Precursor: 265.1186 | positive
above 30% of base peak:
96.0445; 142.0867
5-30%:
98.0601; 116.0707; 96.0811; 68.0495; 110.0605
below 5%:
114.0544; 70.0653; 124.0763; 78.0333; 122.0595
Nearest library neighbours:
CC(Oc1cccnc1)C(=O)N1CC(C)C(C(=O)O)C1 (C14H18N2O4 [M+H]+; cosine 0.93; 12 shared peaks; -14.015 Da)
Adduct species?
[M+H]+
Write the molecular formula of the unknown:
C13H16N2O4
Peak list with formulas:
142.0867 C7H12NO2+, 116.0707 C5H10NO2+, 98.0601 C5H8NO+, 96.0811 C6H10N+, 96.0445 C5H6NO+
Which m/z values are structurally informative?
70.0653 = pyrrolinium (proline/pyrrolidine immonium)
Which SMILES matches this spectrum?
CC(Oc1cccnc1)C(=O)N1CCC(C(=O)O)C1
Instrument:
Bruker timsTOF Pro 2
Which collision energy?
40 eV
Collision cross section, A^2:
156.2
